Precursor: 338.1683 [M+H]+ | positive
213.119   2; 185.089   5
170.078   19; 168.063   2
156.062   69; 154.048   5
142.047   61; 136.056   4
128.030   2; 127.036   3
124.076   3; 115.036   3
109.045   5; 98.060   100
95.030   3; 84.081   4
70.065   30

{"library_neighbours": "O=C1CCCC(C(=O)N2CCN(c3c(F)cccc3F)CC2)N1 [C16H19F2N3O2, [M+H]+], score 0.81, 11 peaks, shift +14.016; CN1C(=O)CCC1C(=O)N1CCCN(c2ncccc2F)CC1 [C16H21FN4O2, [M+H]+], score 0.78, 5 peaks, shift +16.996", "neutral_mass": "337.1602", "formula": "C17H21F2N3O2", "precursor_ion": "C17H22F2N3O2+", "diagnostic_ions": "109.045 = fluorobenzyl, 84.081 = tetrahydropyridinium (piperidine type)", "groups": "amide; lactam; aniline nitrogen; benzene ring; aryl fluoride", "smiles": "O=C1CCCC(C(=O)N2CCCN(c3cccc(F)c3F)CC2)N1", "instrument": "Bruker timsTOF Pro 2", "collision_energy": "60 eV", "ccs": "171.5"}
